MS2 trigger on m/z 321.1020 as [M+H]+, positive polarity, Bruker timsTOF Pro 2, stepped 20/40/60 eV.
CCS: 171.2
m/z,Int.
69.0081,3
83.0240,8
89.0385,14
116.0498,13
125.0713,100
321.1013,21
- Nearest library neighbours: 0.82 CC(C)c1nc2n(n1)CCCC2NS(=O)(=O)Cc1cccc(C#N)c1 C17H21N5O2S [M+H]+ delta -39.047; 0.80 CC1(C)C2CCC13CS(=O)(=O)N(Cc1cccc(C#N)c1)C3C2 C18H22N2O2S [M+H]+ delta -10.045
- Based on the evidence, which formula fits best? C14H16N4O3S
- Exercise: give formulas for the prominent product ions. 125.0713 C6H9N2O+, 116.0498 C8H6N+, 89.0385 C7H5+, 83.0240 C3H3N2O+
- Suggested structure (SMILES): c1ccc(S(=O)(=O)Nc2nnc(CC(C)C)o2)c(C#N)c1C
